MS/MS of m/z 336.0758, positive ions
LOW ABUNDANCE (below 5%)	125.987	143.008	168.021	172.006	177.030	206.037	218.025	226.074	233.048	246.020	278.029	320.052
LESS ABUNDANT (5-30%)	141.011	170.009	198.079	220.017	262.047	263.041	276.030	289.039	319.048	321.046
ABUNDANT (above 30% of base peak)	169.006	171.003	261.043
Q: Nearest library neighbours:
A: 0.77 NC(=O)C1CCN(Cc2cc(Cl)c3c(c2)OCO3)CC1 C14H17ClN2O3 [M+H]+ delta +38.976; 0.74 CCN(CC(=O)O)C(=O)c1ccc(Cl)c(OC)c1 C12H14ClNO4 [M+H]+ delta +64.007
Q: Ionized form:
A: [M+H]+
Q: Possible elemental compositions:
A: C15H14ClN3O4 (+3.7 ppm), C10H20ClFNO6P (-4.6 ppm), C18H10FN3O3 (-6.3 ppm), C19H14NO3P (-7.8 ppm), C14H17ClF2NO2P (+9.5 ppm); 88 CHNOPSFCl formulas within 10 ppm
Q: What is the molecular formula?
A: C15H14ClN3O4
Q: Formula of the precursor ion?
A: C15H15ClN3O4+
Q: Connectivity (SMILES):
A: COc1cc(Cl)cc(C(=O)Nc2cnc(OC)c(C(N)=O)c2)c1
Q: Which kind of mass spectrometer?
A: Bruker timsTOF Pro 2
Q: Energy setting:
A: 40 eV
Q: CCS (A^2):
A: 184.7
